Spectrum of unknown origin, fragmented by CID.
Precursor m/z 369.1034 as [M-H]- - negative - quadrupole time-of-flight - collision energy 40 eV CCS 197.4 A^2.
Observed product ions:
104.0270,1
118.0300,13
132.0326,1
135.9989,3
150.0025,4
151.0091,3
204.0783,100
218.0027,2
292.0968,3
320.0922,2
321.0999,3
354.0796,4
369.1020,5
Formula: C18H18N4O3S
Smiles: COc1ccc(-c2nnc(NC(=O)N3CCCc4occc4C3)s2)cc1
